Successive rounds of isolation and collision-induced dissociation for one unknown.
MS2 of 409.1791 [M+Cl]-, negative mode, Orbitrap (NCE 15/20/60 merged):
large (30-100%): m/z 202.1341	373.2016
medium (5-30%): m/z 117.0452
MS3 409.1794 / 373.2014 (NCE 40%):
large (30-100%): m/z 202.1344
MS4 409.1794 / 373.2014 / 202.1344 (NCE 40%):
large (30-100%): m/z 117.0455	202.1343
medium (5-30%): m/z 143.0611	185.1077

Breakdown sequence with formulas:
C23H26ClN4O-, minus ClH gives C23H25N4O-, minus C11H9NO gives C12H16N3-
1. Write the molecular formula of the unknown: C23H26N4O
2. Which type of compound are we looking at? Organoheterocyclic compounds > Indoles and derivatives
3. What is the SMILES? CC(C)CC(NC(=O)Cc1cn(C)c2ccccc12)c1nc2ccccc2[nH]1
